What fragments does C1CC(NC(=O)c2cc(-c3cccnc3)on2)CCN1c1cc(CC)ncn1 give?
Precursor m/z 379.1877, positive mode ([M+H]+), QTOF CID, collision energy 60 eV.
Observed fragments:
136.087 100
233.140 64
190.134 60
150.103 18
218.116 16
108.069 14
162.103 12
148.087 10
109.076 10
205.145 8
177.114 8
149.094 7
Ion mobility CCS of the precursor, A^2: 204.2
